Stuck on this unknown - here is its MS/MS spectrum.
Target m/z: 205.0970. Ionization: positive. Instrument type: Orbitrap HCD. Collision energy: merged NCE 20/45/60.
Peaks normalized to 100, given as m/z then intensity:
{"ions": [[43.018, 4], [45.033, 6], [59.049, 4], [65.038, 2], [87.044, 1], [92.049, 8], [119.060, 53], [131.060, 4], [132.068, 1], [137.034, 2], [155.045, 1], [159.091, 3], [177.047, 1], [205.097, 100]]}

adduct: [M+H]+
formula: C11H12N2O2
smiles: CC(Cn1cnc2ccccc21)C(=O)O
